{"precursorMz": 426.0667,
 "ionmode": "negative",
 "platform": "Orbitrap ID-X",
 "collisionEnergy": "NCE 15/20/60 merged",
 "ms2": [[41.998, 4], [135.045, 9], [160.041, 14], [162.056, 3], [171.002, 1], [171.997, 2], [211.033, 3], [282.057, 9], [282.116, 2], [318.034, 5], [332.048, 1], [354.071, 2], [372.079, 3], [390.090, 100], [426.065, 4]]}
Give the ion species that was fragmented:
[M+Cl]-
Mass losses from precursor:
ClH (hydrogen chloride) to 390.090
Formula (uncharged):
C20H19ClFNO4
Identify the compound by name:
Tonabersat
SMILES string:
CC1(C)Oc2ccc(C(C)=O)cc2C(NC(=O)c2ccc(F)c(Cl)c2)C1O
